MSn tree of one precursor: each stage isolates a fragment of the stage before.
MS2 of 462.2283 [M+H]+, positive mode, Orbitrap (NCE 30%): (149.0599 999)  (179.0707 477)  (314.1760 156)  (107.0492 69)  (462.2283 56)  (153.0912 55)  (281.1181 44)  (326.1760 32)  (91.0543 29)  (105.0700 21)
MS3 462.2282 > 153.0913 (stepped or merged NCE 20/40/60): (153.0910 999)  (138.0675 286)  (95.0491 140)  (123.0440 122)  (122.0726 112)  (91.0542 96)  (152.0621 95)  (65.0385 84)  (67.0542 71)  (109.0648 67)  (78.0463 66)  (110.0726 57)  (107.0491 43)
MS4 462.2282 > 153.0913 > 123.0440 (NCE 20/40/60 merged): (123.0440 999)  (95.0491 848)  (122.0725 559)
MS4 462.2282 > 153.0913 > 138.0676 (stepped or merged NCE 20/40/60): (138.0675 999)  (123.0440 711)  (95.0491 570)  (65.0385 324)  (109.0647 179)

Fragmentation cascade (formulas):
C28H32NO5+ -(C19H19NO3)-> C9H13O2+ -(C2H6)-> C7H7O2+
C28H32NO5+ -(C19H19NO3)-> C9H13O2+ -(CH3)-> C8H10O2+
Question: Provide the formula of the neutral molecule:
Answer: C28H31NO5
Question: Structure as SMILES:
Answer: COc1cc(C(=O)N(CCCc2ccccc2)Cc2ccc(CC(=O)O)cc2)cc(OC)c1C
